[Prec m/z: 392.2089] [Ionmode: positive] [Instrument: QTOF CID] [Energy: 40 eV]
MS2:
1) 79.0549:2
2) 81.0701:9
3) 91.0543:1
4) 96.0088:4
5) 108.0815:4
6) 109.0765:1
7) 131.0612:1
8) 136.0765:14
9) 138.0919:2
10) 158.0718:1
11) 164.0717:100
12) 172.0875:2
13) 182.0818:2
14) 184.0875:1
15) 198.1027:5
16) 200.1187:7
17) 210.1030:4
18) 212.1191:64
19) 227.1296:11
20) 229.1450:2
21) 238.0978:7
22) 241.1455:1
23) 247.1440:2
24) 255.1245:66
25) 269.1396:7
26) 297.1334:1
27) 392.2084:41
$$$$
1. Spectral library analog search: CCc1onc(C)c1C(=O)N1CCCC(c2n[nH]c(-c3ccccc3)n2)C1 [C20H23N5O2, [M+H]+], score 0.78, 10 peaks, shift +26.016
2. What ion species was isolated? [M+H]+
3. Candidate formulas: C16H31Cl2N7 (-0.4 ppm), C22H25N5O2 (+2.0 ppm), C12H31FN5O6P (+5.2 ppm), C10H31FN9O2PS (-6.9 ppm), C27H25N3 (-8.2 ppm); 64 CHNOPSFCl formulas within 10 ppm
4. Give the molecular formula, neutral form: C22H25N5O2
5. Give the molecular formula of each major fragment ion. 255.1245 C14H15N4O+, 227.1296 C13H15N4+, 212.1191 C13H14N3+, 164.0717 C9H10NO2+, 136.0765 C8H10NO+
6. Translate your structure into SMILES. O=C(c1coc(C2CCCC2)n1)N1CCCC(c2n[nH]c(-c3ccccc3)n2)C1
7. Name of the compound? 1-(2-cyclopentyl-1,3-oxazole-4-carbonyl)-3-(5-phenyl-1H-1,2,4-triazol-3-yl)piperidine
